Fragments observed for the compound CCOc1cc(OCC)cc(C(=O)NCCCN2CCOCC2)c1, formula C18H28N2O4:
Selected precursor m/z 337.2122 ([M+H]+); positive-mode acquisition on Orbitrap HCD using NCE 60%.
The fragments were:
# 30-100%
193.0858 [C11H13O3+]
# 5-30%
136.0519 [C8H8O2+], 183.1017, 250.1431 [C14H20NO3+]
